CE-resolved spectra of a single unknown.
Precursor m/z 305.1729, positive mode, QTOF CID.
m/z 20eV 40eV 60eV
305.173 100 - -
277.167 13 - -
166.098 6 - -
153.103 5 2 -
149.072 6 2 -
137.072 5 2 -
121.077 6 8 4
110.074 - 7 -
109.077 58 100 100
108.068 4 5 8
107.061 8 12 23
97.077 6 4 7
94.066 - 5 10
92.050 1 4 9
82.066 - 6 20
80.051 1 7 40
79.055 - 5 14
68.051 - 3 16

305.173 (C14H21N6O2+) rules the low-energy spectrum, and 109.077 (C6H9N2+) rules the high-energy one.
Adduct: [M+H]+
Formula: C14H20N6O2
Smiles: COC1CN(C(=O)Cn2nc(C)cc2C)CC1c1c[nH]nn1
